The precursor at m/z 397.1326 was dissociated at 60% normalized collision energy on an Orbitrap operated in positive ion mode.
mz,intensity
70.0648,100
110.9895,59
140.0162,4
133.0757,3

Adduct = [M+H]+
Neutral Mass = 396.1256
Formula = C20H20N4O3S
Fragments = 140.0162 C6H6NOS+; 110.9895 C5H3OS+; 70.0648 C4H8N+
Name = N-(2-{2-[3-(3-METHYLPHENYL)-1,2,4-OXADIAZOL-5-YL]PYRROLIDIN-1-YL}-2-OXOETHYL)THIOPHENE-2-CARBOXAMIDE
Smiles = Cc1cccc(-c2noc(C3CCCN3C(=O)CNC(=O)c3cccs3)n2)c1
